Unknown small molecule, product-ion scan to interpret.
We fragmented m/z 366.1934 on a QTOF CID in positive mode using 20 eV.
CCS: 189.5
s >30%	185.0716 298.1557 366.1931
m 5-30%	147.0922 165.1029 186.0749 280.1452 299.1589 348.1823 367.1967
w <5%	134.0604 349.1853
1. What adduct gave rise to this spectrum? [M+H]+
2. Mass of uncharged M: 365.1852
3. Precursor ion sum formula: C20H24N5O2+
4. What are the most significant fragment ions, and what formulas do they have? 348.1823 C20H22N5O+, 298.1557 C17H20N3O2+, 280.1452 C17H18N3O+, 185.0716 C11H9N2O+, 165.1029 C9H13N2O+, 147.0922 C9H11N2+
5. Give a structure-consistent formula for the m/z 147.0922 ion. C9H11N2+
6. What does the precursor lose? H2O (water) to 348.1823
7. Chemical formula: C20H23N5O2
8. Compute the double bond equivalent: 12
9. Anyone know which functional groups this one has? amide, alcohol, benzene ring, pyrazole
10. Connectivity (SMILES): O=C(NC1CC(Cn2cccn2)CC1O)c1ccccc1Cn1cccn1
